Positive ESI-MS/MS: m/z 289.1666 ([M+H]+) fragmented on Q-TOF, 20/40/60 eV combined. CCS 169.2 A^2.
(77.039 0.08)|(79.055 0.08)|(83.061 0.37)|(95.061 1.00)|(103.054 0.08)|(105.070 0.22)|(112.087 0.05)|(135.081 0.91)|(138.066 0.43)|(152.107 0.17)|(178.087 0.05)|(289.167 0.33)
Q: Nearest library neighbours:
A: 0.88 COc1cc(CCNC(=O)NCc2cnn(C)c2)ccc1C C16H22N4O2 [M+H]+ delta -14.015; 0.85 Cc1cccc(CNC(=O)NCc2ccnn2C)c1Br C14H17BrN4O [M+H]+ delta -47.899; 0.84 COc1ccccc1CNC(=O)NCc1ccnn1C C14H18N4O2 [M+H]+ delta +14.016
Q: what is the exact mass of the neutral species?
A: 288.1586
Q: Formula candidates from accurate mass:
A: C15H20N4O2 (+2.4 ppm), C15H28OS2 (+4.0 ppm), C10H21ClN8 (+5.4 ppm); 15 CHNOPSFCl formulas within 10 ppm
Q: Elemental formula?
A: C15H20N4O2
Q: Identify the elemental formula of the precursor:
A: C15H21N4O2+
Q: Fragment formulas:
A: 138.066 C6H8N3O+, 135.081 C9H11O+, 105.070 C8H9+, 95.061 C5H7N2+, 83.061 C4H7N2+
Q: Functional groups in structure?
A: methoxy; urea; benzene ring; pyrazole
Q: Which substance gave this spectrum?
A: 1-[2-(2-methoxyphenyl)ethyl]-3-[(1-methyl-1H-pyrazol-5-yl)methyl]urea
Q: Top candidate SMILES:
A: COc1ccccc1CCNC(=O)NCc1ccnn1C
